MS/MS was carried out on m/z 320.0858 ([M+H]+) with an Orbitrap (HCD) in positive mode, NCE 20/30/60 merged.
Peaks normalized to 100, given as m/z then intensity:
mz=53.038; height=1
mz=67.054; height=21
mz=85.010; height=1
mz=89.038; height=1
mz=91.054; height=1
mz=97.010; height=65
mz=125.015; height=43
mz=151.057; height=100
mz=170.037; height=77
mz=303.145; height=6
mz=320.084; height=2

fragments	170.037 C8H9ClNO+, 151.057 C9H11S+, 125.015 C7H6Cl+, 97.010 C5H5S+, 67.054 C5H7+
formula	C17H18ClNOS
rdbe	9
smiles	C1CCCC1(NC(=O)Cc1ccccc1Cl)c1cccs1
